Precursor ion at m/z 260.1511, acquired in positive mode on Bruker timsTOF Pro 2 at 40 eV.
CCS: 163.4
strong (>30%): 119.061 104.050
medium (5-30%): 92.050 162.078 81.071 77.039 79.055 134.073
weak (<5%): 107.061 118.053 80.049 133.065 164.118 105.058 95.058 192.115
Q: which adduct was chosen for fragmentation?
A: [M+H]+
Q: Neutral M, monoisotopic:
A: 259.1433
Q: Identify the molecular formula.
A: C13H17N5O
Q: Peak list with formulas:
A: 162.078 C7H8N5+; 81.071 C6H9+; 77.039 C6H5+
Q: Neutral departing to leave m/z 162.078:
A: C6H10O
Q: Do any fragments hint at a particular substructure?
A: 77.039 = phenyl
Q: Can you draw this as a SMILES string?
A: c1cccc(-n2nnnc2NC2CCC(O)CC2)c1
